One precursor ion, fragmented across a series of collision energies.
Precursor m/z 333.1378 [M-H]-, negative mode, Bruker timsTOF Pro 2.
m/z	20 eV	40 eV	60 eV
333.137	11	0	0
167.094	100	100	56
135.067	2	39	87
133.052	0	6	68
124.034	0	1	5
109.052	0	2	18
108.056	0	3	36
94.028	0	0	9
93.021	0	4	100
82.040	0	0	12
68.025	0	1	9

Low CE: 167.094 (C7H11N4O-) most intense. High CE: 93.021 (C3HN4-) most intense.
Question: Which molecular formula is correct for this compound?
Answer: C16H19FN4O3
Question: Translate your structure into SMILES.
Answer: COc1ccc(F)cc1CC(=O)N1CC(OC)CC1c1ncn[nH]1
Question: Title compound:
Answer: 2-(5-fluoro-2-methoxyphenyl)-1-[(2S,4R)-4-methoxy-2-(1H-1,2,4-triazol-5-yl)pyrrolidin-1-yl]ethan-1-one
